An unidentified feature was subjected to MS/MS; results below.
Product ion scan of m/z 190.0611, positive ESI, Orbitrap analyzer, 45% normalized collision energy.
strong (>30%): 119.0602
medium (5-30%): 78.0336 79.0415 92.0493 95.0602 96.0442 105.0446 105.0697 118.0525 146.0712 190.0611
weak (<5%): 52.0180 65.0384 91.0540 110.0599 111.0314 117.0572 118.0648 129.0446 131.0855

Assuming [M+H]+, subtracting the adduct gives 190.0611 - 1.0073 = 189.0538 Da for the neutral.
Candidates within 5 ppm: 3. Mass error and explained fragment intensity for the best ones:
C9H7N3O2 0.0 ppm, 89%
C6H11ClF3N +3.2 ppm, 0%
C4H10F3N3S -4.9 ppm, 13%
Result: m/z 146.0712 explained (C8H8N3+, C9H7N3O2); not explained (C4H10F3N3S).
The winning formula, C9H7N3O2, shows a 0.0 ppm deviation and RDBE 8.
Diagnostic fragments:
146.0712 C8H8N3+, loss of carbon dioxide (CO2)
79.0415 C5H5N+, loss of C4H3N2O2
78.0336 C5H4N+, loss of C4H4N2O2
Identified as 1-(pyridin-4-yl)-1H-pyrazole-3-carboxylic acid (C9H7N3O2); SMILES: O=C(O)c1ccn(-c2ccncc2)n1
